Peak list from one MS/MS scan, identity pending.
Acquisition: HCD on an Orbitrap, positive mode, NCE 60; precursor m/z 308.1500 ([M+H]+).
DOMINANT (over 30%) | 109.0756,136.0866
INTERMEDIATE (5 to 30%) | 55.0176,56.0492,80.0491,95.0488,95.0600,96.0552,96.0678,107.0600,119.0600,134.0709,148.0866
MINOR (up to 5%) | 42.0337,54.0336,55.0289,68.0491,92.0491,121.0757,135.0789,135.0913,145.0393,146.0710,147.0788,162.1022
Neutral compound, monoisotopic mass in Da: 307.1433. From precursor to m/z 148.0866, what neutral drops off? C9H8N2O. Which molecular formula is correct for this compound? C17H17N5O. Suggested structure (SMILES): n1cc(C)nc(N2CC(c3nc(-c4ccccc4)no3)C2)c1C.
